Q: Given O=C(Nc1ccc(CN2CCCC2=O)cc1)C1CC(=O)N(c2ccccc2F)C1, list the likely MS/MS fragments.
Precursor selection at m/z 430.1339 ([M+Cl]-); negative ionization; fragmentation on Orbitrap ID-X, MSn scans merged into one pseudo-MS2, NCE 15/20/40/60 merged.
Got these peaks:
271.1086		1000
394.1565		602
84.0452		527
243.1131		74
231.0775		58
186.0557		57
41.9984		47
